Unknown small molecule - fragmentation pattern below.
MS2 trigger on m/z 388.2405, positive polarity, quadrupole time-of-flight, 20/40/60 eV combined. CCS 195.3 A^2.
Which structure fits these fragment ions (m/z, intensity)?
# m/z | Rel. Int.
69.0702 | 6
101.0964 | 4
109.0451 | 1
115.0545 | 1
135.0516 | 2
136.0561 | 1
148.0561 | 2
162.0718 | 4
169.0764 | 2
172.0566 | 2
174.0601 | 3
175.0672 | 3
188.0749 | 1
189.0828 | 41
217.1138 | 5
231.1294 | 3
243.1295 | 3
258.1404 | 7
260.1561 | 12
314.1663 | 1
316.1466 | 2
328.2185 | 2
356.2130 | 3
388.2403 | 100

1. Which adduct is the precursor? [M+H]+
2. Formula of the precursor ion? C22H31FN3O2+
3. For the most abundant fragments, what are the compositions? 260.1561 C15H19FN3+; 258.1404 C15H17FN3+; 217.1138 C13H14FN2+; 189.0828 C11H10FN2+; 69.0702 C5H9+
4. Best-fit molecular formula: C22H30FN3O2
5. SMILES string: COC(CC(C)C)C(=O)N1Cc2cnn(-c3ccccc3F)c2CC(C)(C)C1
